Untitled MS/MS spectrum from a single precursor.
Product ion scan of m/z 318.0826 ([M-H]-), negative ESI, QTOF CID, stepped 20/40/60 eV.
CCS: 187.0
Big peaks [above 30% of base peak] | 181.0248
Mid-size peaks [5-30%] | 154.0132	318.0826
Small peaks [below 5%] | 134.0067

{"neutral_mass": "319.0903", "precursor_ion": "C14H13FN5OS-", "fragments": "181.0248 C8H6FN2S-, 154.0132 C7H5FNS-", "formula": "C14H14FN5OS", "rdbe": "10", "groups": "urea; benzene ring; pyrazole; thiazole; aryl fluoride", "smiles": "Cc1cc2sc(NC(=O)NCc3ccnn3C)nc2cc1F"}
